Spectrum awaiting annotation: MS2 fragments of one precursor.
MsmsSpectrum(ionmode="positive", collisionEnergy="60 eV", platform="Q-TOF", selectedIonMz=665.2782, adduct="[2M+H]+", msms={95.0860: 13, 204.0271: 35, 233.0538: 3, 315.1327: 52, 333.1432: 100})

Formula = C15H19F3N2O3
Smiles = CC1(O)CCCN(C(=O)c2ccnc(OCC(F)(F)F)c2)CC1
